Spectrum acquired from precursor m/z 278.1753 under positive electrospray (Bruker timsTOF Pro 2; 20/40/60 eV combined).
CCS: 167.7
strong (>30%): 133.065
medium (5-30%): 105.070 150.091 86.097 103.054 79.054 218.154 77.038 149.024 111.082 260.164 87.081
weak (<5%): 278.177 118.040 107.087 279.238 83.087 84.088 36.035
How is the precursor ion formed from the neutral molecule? [M+H]+. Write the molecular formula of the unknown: C16H23NO3. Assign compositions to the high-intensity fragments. 150.091 C9H12NO+, 133.065 C9H9O+, 105.070 C8H9+, 103.054 C8H7+, 86.097 C5H12N+. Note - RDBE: 6. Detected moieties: carboxylic acid, amide, benzene ring. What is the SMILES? CCc1ccc(C(=O)NC(C)(CC(=O)O)C(C)C)cc1.
